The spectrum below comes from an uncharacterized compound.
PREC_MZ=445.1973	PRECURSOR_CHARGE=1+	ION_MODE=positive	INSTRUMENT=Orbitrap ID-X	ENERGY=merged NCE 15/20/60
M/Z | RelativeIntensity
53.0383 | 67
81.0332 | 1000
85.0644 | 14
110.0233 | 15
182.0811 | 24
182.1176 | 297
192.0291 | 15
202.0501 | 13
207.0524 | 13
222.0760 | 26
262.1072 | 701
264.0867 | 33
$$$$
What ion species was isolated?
[M+H]+
So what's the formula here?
C23H28N2O7
Structure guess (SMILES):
O1CCCC1CN1CC23C=CC(O2)C(C(=O)Nc2cc(OC)c(OC)c(OC)c2)C3C1=O
